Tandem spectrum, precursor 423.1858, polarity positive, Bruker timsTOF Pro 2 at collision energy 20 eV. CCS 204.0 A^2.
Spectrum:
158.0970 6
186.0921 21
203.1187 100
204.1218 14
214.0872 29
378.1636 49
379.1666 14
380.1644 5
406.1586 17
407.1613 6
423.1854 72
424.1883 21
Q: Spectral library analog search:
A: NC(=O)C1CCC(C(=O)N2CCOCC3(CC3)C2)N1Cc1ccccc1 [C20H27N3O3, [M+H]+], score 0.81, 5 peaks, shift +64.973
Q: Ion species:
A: [M+H]+
Q: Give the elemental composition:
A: C23H26N4O2S
Q: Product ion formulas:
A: 406.1586 C23H24N3O2S+; 378.1636 C22H24N3OS+; 214.0872 C13H12NO2+; 203.1187 C12H15N2O+; 186.0921 C12H12NO+
Q: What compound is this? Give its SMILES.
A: s1c2c(c(C#N)c1NC(=O)CN1c3ccccc3C(C(N)=O)CC1C)CCCCC2
